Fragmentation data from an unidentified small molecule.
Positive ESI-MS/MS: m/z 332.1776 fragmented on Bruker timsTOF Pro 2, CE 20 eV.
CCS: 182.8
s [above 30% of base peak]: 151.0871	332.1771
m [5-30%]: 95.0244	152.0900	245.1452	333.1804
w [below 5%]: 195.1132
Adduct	[M+H]+
Formula	C18H22FN3O2
Smiles	CC(C)Cn1cc(C(=O)N2CCOC(c3cccc(F)c3)C2)cn1
